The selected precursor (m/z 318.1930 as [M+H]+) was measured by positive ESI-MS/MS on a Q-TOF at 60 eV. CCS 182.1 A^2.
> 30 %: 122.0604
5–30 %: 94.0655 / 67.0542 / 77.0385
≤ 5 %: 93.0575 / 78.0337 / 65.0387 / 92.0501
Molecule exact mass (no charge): 317.1852
Can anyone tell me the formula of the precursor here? C16H24N5O2+
Major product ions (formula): 122.0604 C7H8NO+; 94.0655 C6H8N+; 93.0575 C6H7N+; 77.0385 C6H5+; 67.0542 C5H7+
What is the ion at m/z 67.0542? C5H7+
Precursor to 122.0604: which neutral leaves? C9H16N4O
Formula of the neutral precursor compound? C16H23N5O2
Rings/DBs: 8
Present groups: amide; tertiary amine; piperazine
Putative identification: 1-(1,5-dimethyl-1H-pyrrole-2-carbonyl)-4-[(5-ethyl-1,2,4-oxadiazol-3-yl)methyl]piperazine
Any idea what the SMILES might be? CCc1nc(CN2CCN(C(=O)c3ccc(C)n3C)CC2)no1
